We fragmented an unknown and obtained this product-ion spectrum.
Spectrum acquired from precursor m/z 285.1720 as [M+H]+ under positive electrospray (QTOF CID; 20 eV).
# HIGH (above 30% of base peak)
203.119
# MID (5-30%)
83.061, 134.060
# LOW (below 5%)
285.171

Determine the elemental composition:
C16H20N4O
Q: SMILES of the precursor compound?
C1CCC(c2nccn2C)N1Cc1ccc(C(N)=O)cc1
